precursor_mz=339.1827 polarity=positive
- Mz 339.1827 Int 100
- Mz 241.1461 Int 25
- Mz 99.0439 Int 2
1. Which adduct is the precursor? [M+H]+
2. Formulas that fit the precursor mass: C16H23FN4O3 (0.0 ppm), C12H22N10S (+1.4 ppm), C17H27N2O3P (-1.5 ppm), C9H20F2N10O2 (+4.6 ppm); 19 CHNOPSFCl formulas within 5 ppm
3. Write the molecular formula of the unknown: C16H23FN4O3
4. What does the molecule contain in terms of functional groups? amide; piperazine; pyrimidine; aryl fluoride
5. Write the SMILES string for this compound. CC(C)c1nc(N2CCN(C(=O)C3CCOC3)CC2)[nH]c(=O)c1F
6. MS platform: Orbitrap ID-X
7. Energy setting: NCE 20
